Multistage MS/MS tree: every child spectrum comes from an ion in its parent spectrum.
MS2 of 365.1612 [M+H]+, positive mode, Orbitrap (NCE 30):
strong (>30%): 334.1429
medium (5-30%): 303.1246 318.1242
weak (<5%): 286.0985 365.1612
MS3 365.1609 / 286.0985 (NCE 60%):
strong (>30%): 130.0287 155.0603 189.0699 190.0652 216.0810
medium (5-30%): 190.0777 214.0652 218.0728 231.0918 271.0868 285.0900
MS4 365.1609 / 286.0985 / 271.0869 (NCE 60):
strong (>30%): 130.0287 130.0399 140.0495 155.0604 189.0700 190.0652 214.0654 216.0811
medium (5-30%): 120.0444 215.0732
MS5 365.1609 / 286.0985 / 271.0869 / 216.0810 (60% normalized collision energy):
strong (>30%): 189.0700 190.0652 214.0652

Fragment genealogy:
C20H21N4O3+, minus C2H9NO2 gives C18H12N3O+, minus HN gives C18H11N2O+, minus C2HNO gives C16H10N+
FORMULA: C20H20N4O3
NAME: N-methoxy-4-[5-[4-(N-methoxycarbamimidoyl)phenyl]furan-2-yl]benzenecarboximidamide
SMILES: CON=C(N)c1ccc(-c2ccc(-c3ccc(C(N)=NOC)cc3)o2)cc1
